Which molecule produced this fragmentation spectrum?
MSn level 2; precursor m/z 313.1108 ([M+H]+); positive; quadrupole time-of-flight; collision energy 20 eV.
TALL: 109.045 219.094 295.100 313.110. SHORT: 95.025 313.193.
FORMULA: C16H13FN4O2
SMILES: O=C(Nc1cccn(Cc2ccc(F)cc2)c1=O)c1cnc[nH]1
NAME: N-{1-[(4-fluorophenyl)methyl]-2-oxo-1,2-dihydropyridin-3-yl}-1H-imidazole-5-carboxamide
